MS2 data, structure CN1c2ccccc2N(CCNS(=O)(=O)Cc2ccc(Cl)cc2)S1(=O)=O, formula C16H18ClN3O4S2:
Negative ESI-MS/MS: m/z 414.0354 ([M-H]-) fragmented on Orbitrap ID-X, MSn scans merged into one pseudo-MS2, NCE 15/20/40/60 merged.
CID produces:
mz,intensity
183.0230,100
117.0458,35
167.9998,19
63.9624,12
104.0381,10
41.0144,3
